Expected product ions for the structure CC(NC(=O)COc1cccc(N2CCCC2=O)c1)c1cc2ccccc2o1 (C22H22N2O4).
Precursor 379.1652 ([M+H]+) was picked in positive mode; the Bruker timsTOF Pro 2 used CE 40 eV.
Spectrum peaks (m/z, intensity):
115.0540 (27, C9H7+), 117.0709 (177, C9H9+), 122.0608 (22, C7H8NO+), 145.0654 (999, C10H9O+), 178.0869 (84, C10H12NO2+), 190.0844 (58), 218.0828 (25, C12H12NO3+)
